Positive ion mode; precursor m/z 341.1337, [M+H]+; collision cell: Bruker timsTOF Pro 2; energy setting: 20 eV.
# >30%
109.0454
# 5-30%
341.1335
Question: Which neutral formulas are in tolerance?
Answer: C14H15F3N6O (+1.4 ppm), C16H21FN2O3S (+2.2 ppm), C12H21FN2O8 (-5.2 ppm), C14H29O3PS2 (-9.3 ppm); 70 CHNOPSFCl formulas within 10 ppm
Question: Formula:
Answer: C16H21FN2O3S
Question: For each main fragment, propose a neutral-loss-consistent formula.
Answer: 109.0454 C7H6F+
Question: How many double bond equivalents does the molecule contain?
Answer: 7
Question: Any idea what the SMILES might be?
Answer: CCCCN(Cc1ccccc1F)S(=O)(=O)Cc1cc(C)on1
